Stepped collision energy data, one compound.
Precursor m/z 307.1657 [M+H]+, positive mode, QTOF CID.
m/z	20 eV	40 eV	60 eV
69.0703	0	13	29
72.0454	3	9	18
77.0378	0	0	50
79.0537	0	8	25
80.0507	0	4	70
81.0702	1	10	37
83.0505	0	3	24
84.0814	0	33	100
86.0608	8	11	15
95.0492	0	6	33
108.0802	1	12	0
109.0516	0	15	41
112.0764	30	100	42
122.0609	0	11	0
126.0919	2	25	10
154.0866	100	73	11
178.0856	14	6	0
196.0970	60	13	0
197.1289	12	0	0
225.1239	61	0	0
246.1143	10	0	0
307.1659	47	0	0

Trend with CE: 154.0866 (C8H12NO2+) dominant early, 84.0814 (C5H10N+) dominant late.
Formula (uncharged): C16H22N2O4. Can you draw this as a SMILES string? O=C1CCCCC(CC(=O)N2CCOC(c3ccco3)C2)N1.
